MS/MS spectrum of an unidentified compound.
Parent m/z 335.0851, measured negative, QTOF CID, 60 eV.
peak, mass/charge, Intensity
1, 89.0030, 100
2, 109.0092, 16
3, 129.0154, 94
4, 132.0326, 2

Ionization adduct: [M-H]-
Give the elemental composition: C16H14F2N2O4
Translate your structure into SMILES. COC(=O)N(C)c1ccc(NC(=O)c2c(O)cc(F)cc2F)cc1
